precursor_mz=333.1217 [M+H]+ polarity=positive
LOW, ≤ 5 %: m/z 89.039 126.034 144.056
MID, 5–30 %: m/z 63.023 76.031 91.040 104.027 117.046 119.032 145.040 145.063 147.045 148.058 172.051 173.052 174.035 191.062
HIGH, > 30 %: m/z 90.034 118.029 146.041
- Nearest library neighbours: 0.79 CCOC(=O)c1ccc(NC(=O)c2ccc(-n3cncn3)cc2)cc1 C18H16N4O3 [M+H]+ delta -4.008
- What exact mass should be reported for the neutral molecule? 332.1134
- Candidate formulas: C9H18F2N4O7 (+0.2 ppm), C16H12N8O (+3.1 ppm), C13H21F4O3P (-6.1 ppm); 71 CHNOPSFCl formulas within 10 ppm
- Formula: C16H12N8O
- Main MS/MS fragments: 174.035 C13H4N+, 118.029 C7H4NO+, 90.034 C6H4N+
- What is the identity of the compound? N-[3-(1H-1,2,3,4-tetrazol-1-yl)phenyl]-4-(1H-1,2,4-triazol-1-yl)benzamide
- Structure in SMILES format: O=C(Nc1cccc(-n2cnnn2)c1)c1ccc(-n2cncn2)cc1
- Which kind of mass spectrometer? Bruker timsTOF Pro 2
- Energy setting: 60 eV
- Collision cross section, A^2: 175.5
